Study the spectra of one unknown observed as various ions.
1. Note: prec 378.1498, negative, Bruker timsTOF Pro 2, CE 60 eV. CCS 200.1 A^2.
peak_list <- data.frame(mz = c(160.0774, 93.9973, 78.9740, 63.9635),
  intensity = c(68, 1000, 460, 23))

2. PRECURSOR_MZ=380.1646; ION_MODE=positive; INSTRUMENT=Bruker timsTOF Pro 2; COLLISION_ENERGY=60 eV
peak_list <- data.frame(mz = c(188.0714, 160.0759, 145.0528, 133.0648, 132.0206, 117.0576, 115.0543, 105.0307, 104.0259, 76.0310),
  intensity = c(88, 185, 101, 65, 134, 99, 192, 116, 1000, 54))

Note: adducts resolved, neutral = 379.1571 from 378.1498 as [M-H]-; 379.1573 from 380.1646 as [M+H]+.
1. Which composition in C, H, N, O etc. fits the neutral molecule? C18H25N3O4S
2. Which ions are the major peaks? from the [M-H]- precursor, 160.0774 C10H10NO-; 93.9973 CH4NO2S-; 78.9740 HNO2S-
3. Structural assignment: CS(=O)(=O)NC1CCCCC1NC(=O)c1ccc(C(=O)NC2CC2)cc1
